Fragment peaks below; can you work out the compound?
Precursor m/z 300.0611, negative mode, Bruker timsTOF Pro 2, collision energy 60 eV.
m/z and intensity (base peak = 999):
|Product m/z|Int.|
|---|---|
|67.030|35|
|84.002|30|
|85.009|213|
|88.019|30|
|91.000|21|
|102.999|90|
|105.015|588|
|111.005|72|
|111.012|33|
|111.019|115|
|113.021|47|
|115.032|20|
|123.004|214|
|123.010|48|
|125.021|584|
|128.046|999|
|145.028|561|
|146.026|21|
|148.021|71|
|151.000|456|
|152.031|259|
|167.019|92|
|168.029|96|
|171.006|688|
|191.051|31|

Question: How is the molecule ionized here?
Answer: [M-H]-
Question: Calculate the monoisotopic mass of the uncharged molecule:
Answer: 301.0674
Question: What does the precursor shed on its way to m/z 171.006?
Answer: C4H7N3O2
Question: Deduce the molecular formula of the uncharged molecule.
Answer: C12H10F3N3O3
Question: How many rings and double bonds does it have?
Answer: 8
Question: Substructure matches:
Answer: amide; benzene ring; aryl fluoride
Question: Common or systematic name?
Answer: N-[1-(5-hydroxy-1,2,4-oxadiazol-3-yl)ethyl]-2-(2,4,5-trifluorophenyl)acetamide
Question: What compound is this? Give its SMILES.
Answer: Fc1cc(CC(=O)NC(C)c2noc(O)n2)c(F)cc1F
